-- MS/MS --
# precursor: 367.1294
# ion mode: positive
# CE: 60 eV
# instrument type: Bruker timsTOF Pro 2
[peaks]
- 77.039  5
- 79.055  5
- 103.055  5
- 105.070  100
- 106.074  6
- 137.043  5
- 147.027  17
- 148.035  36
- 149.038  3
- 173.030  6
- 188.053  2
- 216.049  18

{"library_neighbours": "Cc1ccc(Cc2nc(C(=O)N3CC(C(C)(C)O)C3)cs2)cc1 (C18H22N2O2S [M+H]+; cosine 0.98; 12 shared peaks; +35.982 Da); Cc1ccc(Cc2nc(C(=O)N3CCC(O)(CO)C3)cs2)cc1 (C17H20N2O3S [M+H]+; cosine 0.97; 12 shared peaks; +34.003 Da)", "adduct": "[M+H]+", "formula": "C18H20F2N2O2S", "groups": "amide; alcohol; benzene ring; piperidine; thiazole", "smiles": "c1cc(Cc2nc(C(=O)N3CCC(O)(C(F)F)CC3)cs2)ccc1C"}
